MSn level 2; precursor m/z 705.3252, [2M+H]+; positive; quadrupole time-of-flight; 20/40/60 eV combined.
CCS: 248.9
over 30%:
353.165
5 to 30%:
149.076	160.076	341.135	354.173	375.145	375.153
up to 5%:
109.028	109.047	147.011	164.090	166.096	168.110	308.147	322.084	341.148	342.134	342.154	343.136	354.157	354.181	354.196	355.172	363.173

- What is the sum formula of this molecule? C21H21FN2O2
- Hydrogen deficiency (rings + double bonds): 12
- What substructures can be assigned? amide, methoxy, benzene ring, indole, aryl fluoride
- What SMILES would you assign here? COc1ccc2[nH]cc(CC(=O)NCC3(c4ccccc4F)CC3)c2c1
